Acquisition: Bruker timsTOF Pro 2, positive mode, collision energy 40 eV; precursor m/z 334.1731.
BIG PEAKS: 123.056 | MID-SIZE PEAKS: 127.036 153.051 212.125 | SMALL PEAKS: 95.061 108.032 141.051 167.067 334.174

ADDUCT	[M+H]+
CANDIDATE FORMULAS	C13H19N9O2 (-1.0 ppm), C18H21F2N3O (+1.7 ppm), C8H22F3N9S (-3.8 ppm), C11H24N7O3P (-6.0 ppm); 33 CHNOPSFCl formulas within 10 ppm
FORMULA	C18H21F2N3O
FRAGMENTS	212.125 C12H16F2N+, 167.067 C10H9F2+, 153.051 C9H7F2+, 127.036 C7H5F2+, 123.056 C6H7N2O+, 95.061 C5H7N2+
GROUPS	amide, benzene ring, piperidine, pyrazole, aryl fluoride
SMILES	CCc1[nH]ncc1C(=O)N1CCC(Cc2cc(F)cc(F)c2)CC1
